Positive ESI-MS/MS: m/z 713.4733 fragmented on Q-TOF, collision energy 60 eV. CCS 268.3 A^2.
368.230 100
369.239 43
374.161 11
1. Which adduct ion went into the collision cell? [2M+Na]+
2. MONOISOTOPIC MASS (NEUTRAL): 345.2416
3. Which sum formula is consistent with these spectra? C20H31N3O2
4. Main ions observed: 368.230 C20H31N3NaO2+
5. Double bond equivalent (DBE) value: 7
